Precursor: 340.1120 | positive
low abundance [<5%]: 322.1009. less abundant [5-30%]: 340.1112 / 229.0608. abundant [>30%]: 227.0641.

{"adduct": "[M+H]+", "formula": "C18H17N3O2S", "fragments": "322.1009 C18H16N3OS+; 227.0641 C13H11N2S+", "smiles": "CC(=O)NC(C)C(=O)Nc1nc(-c2cccc3ccccc23)cs1", "name": "2-acetamido-N-[4-(naphthalen-1-yl)-1,3-thiazol-2-yl]propanamide", "instrument": "Bruker timsTOF Pro 2", "collision_energy": "20 eV", "ccs": "183.2"}
